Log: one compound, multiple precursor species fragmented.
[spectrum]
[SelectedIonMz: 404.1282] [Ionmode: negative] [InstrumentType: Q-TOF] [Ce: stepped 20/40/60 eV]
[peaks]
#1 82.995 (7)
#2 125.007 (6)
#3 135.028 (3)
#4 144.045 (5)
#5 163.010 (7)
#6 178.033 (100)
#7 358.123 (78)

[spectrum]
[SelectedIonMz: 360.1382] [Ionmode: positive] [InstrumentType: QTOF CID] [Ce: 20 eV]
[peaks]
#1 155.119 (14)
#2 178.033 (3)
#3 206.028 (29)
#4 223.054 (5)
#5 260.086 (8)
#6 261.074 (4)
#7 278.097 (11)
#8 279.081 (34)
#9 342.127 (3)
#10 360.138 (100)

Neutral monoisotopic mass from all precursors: 359.1300 from 404.1282 as [M+HCOO]-, 359.1309 from 360.1382 as [M+H]+.
Formula: C18H21N3O3S
Fragments: from the [M+H]+ precursor, 342.127 C18H20N3O2S+, 278.097 C13H16N3O2S+, 260.086 C13H14N3OS+, 206.028 C10H8NO2S+, 155.119 C8H15N2O+
Smiles: Cc1oc(-c2ccsc2)nc1CC(=O)N1CC(NC(=O)C2CCC2)C1
